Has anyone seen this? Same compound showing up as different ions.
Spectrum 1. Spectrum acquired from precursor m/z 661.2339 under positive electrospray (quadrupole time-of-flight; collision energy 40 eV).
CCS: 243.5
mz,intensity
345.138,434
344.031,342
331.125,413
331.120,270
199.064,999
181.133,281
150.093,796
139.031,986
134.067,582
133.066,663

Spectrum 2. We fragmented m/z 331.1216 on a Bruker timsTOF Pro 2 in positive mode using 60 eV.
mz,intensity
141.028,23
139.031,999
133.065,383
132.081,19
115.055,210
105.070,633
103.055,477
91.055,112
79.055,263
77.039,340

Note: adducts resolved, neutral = 330.1133 from 661.2339 as [2M+H]+; 330.1143 from 331.1216 as [M+H]+.
{"formula": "C18H19ClN2O2", "fragments": "from the [M+H]+ precursor, 139.031 C8H8Cl+, 133.065 C9H9O+, 105.070 C8H9+, 103.055 C8H7+, 77.039 C6H5+", "smiles": "Cc1cc(CNC(=O)NC2c3ccccc3CC2O)ccc1Cl", "name": "1-[(4-chloro-3-methylphenyl)methyl]-3-(2-hydroxy-2,3-dihydro-1H-inden-1-yl)urea"}
